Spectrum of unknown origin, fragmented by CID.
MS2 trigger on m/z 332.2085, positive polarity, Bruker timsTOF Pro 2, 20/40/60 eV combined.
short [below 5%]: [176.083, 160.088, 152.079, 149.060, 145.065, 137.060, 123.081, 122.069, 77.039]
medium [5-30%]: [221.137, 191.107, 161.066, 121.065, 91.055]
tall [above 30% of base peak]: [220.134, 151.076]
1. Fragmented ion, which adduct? [M+H]+
2. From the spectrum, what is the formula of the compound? C17H25N5O2
3. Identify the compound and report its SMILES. CCCn1nnnc1CN1CCCC1c1cc(OC)ccc1OC
